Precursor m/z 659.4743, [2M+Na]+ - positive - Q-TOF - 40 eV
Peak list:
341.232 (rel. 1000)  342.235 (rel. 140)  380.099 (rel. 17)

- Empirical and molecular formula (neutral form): C18H30N4O
